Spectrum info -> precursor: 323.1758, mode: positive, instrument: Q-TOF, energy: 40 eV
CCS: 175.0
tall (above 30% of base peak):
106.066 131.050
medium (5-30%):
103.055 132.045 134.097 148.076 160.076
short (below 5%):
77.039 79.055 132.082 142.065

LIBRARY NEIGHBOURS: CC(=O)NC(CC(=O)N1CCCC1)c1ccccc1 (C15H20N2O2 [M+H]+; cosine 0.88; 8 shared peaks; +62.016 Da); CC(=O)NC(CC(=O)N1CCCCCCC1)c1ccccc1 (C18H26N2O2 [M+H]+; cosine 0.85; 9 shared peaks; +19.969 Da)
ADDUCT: [M+H]+
CANDIDATE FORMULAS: C20H22N2O2 (+1.2 ppm), C10H20F2N8O2 (+2.5 ppm), C17H26ClF3 (+3.1 ppm), C18H21F3N2 (+8.8 ppm); 27 CHNOPSFCl formulas within 10 ppm
FORMULA: C20H22N2O2
PRECURSOR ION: C20H23N2O2+
FRAGMENTS: 160.076 C10H10NO+; 148.076 C9H10NO+; 134.097 C9H12N+; 132.045 C8H6NO+; 131.050 C9H7O+; 106.066 C7H8N+; 103.055 C8H7+; 79.055 C6H7+
GROUPS: amide; benzene ring
SMILES: CC(=O)NC(CC(=O)N1CCCc2ccccc21)c1ccccc1
